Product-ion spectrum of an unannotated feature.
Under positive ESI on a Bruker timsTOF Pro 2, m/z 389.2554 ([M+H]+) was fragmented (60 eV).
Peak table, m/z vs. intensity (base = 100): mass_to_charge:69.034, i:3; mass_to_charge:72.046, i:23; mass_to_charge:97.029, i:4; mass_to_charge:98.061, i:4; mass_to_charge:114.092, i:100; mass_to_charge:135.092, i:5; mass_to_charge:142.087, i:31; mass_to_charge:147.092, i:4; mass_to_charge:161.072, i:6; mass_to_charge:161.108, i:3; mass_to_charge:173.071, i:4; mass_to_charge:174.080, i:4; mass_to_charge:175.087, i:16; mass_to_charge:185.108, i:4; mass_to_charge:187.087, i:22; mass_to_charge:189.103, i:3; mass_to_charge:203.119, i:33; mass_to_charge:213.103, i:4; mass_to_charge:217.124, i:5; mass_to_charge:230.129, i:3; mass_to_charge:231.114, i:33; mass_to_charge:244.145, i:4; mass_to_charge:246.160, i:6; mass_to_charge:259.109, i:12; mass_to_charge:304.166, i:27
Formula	C21H32N4O3
Name	(2R,5S)-N2,N2-dimethyl-N5-{3-[4-(propan-2-yl)piperazin-1-yl]phenyl}oxolane-2,5-dicarboxamide
Smiles	CC(C)N1CCN(c2cccc(NC(=O)C3CCC(C(=O)N(C)C)O3)c2)CC1
